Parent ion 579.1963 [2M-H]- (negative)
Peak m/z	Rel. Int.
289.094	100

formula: C13H14N4O4
fragments: 289.094 C13H13N4O4-
rdbe: 9
instrument: Bruker timsTOF Pro 2
collision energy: 20 eV
ccs: 222.1
